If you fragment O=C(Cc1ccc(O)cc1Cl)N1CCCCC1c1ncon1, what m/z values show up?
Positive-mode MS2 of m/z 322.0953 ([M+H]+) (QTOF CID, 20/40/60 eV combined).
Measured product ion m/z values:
mz,intensity
77.039,8
84.081,100
141.011,77
154.098,71
252.079,6
322.096,12
